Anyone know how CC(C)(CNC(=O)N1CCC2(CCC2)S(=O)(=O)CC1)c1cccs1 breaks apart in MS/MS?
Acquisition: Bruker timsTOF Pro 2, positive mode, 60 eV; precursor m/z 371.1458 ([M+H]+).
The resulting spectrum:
MZ;relative abundance %;Annotation
77.006;7;C2H5OS+
77.040;6;C6H5+
79.055;11;C6H7+
81.071;24;C6H9+
82.066;37;C5H8N+
92.017;5;C2H6NOS+
93.070;2;C7H9+
96.081;12;C6H10N+
97.011;45;C5H5S+
97.089;9;C6H11N+
104.017;100;C3H6NOS+
110.028;6;
110.098;8;C7H12N+
110.991;3;C5H3OS+
111.027;5;C6H7S+
122.028;77;C3H8NO2S+
139.059;6;C8H11S+
190.090;8;C8H16NO2S+
CCS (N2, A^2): 179.3
